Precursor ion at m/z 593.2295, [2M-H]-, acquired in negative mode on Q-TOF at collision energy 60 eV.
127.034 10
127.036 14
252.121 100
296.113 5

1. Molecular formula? C15H17F2NO3
2. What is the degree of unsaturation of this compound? 7
